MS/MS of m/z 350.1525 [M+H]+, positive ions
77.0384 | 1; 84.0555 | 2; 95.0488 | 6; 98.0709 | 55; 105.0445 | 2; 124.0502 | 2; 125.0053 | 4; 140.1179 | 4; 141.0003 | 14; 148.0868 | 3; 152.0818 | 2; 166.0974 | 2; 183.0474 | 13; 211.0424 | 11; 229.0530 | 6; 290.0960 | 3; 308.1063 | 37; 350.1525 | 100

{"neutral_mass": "349.1460", "formula": "C17H23N3O3S", "smiles": "Cc1cc(NC(=O)CCCS(=O)(=O)c2ccccc2)n(C(C)C)n1", "instrument": "Orbitrap ID-X", "collision_energy": "NCE 20/30/60 merged"}
